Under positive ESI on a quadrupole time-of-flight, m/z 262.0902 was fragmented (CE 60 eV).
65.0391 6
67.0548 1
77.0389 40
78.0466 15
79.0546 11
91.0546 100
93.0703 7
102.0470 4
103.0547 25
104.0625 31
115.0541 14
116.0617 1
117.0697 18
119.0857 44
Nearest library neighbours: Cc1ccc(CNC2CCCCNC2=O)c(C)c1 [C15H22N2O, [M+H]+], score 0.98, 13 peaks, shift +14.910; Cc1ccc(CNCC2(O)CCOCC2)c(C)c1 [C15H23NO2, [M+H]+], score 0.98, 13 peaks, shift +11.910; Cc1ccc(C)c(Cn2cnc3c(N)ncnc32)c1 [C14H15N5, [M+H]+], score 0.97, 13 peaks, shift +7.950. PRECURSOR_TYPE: [M+H]+. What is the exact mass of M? 261.0823. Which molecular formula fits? C14H15NO2S. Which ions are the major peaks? 119.0857 C9H11+; 104.0625 C8H8+; 103.0547 C8H7+; 91.0546 C7H7+; 77.0389 C6H5+. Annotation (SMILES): Cc1cc(C)cc(CS(=O)(=O)c2ccccn2)c1.
